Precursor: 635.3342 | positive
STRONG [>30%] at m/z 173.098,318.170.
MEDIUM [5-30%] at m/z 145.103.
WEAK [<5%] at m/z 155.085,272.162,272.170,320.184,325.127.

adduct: [2M+H]+
neutral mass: 317.1627
formula: C18H23NO4
name: 2-methyl-4-{6,7,8,9-tetrahydro-5H-benzo[7]annulene-1-carbonyl}morpholine-2-carboxylic acid
smiles: CC1(C(=O)O)CN(C(=O)c2cccc3c2CCCCC3)CCO1
instrument: Bruker timsTOF Pro 2
collision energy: 20/40/60 eV combined
ccs: 245.9
